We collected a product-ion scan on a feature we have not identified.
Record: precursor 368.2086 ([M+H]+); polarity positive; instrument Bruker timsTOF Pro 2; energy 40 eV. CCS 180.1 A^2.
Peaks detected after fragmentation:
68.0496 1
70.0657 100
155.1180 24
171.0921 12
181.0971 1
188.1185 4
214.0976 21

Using [M+H]+, the arithmetic 368.2086 - 1.0073 gives 367.2013 Da for M.
Formula: C20H25N5O2, +1.4 ppm, RDBE 11 (one of 35 candidates at 10 ppm).
So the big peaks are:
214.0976 C12H12N3O+, loss of C8H14N2O
188.1185 C11H14N3+, loss of C9H12N2O2
171.0921 C11H11N2+, loss of C9H15N3O2
155.1180 C8H15N2O+, loss of C12H11N3O
70.0657 C4H8N+, loss of C16H18N4O2; pyrrolinium (proline/pyrrolidine immonium)
Substructures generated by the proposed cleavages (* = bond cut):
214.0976 *C(=O)NCCc1cnn(-c2ccccc2)c1
188.1185 *NCCc1cnn(-c2ccccc2)c1
171.0921 *CCc1cnn(-c2ccccc2)c1
155.1180 *N1CCCC1C(=O)NC1CC1
Verdict: O=C(NC1CC1)C1CCCN1C(=O)NCCc1cnn(-c2ccccc2)c1 (formula C20H25N5O2).
